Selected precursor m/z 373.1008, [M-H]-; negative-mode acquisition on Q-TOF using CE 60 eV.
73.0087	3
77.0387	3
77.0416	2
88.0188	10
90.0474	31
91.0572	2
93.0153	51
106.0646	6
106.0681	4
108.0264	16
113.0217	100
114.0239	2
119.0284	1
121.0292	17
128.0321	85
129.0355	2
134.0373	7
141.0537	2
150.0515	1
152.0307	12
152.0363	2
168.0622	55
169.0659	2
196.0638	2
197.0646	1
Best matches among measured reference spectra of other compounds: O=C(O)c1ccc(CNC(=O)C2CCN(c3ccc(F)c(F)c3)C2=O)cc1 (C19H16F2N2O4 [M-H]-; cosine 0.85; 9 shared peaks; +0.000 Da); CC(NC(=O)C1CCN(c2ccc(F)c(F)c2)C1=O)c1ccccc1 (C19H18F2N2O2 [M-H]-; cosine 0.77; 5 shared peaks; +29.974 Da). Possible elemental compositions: C19H16F2N2O4 (+0.7 ppm), C10H15F5N8S (+5.4 ppm), C11H17F3N4O7 (+8.4 ppm); 136 CHNOPSFCl formulas within 10 ppm. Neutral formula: C19H16F2N2O4. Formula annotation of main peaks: 168.0622 C9H8F2N-, 152.0307 C8H4F2N-, 134.0373 C8H6O2-, 128.0321 C6H4F2N-, 121.0292 C7H5O2-, 113.0217 C6H3F2-, 90.0474 C7H6-, 88.0188 C6H2N-. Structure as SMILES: O=C(O)c1ccc(CNC(=O)C2CCN(c3cc(F)cc(F)c3)C2=O)cc1.
